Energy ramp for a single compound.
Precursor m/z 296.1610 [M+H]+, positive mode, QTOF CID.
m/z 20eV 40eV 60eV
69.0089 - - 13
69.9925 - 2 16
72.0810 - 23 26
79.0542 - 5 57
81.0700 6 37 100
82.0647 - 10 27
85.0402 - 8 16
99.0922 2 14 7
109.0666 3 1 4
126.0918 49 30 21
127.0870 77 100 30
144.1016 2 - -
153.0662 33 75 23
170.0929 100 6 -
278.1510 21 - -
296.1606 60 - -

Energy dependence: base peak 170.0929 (C7H12N3O2+) at low CE -> 81.0700 (C6H9+) at high CE.
Fragments: 278.1510 C14H20N3O3+; 170.0929 C7H12N3O2+; 153.0662 C7H9N2O2+; 127.0870 C6H11N2O+; 126.0918 C7H12NO+; 99.0922 C5H11N2+; 85.0402 C3H5N2O+; 82.0647 C5H8N+
Formula: C14H21N3O4
Smiles: CC(C)c1cc(NC(=O)NC2CCC(C(=O)O)CC2)no1
